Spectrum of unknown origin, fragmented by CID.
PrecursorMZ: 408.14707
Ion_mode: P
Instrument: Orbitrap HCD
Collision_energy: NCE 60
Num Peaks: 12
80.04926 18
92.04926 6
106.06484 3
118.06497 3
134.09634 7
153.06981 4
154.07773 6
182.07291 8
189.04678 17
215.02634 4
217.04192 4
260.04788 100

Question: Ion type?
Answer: [M+H]+
Question: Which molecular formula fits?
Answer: C23H22ClN3O2
Question: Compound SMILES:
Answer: C1CCC(c2cccnc2)N1Cc1ccc(Oc2ccc(C(N)=O)cc2Cl)cc1
